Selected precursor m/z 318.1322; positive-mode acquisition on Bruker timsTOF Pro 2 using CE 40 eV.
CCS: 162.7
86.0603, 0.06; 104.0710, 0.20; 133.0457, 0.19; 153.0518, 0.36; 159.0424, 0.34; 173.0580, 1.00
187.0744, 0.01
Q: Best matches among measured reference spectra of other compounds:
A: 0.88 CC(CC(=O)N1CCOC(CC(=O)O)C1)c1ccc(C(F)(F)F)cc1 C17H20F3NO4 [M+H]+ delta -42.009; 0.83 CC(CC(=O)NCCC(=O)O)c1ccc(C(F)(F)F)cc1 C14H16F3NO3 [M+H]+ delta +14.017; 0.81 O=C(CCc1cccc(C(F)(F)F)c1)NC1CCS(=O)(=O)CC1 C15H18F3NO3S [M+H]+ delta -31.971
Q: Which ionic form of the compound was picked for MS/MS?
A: [M+H]+
Q: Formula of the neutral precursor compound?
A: C15H18F3NO3
Q: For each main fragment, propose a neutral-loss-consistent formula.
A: 173.0580 C9H8F3+; 159.0424 C8H6F3+; 104.0710 C4H10NO2+
Q: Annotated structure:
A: CC(CC(=O)N(C)CCC(=O)O)c1cccc(C(F)(F)F)c1
